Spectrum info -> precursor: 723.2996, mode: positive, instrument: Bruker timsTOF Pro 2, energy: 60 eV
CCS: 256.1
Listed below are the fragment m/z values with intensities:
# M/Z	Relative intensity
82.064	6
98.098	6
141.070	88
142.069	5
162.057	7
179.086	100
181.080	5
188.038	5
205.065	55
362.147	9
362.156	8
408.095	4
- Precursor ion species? [2M+H]+
- What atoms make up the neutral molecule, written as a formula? C18H23N3O3S
- How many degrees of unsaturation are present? 9
- Which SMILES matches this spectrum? NS(=O)(=O)CC1CCN(C(=O)NCc2ccc3ccccc3c2)CC1
